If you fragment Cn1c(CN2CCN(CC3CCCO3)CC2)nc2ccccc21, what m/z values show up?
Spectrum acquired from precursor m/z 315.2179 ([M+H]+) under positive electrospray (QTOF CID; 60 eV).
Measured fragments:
ProductMz	Abund (%)
70.0662	13.6
77.0396	4.5
82.0662	3.2
83.0613	14.9
92.0500	2.5
94.0656	3.1
96.0815	2.4
97.0766	33.3
98.0844	100.0
103.0425	2.5
113.1081	11.0
118.0654	3.3
124.1003	4.2
128.0501	3.5
145.0766	29.1
168.1268	5.0
CCS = 173.7
